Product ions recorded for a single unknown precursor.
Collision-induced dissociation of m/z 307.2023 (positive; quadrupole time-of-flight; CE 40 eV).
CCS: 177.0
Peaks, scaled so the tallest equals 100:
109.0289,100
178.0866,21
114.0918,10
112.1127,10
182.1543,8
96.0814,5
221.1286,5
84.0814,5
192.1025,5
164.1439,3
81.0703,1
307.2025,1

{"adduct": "[M+H]+", "formula": "C17H26N2O3", "smiles": "C(CC1(O)CCC1)N1CCC(NC(=O)c2ccoc2C)CC1", "name": "N-{1-[2-(1-hydroxycyclobutyl)ethyl]piperidin-4-yl}-2-methylfuran-3-carboxamide"}
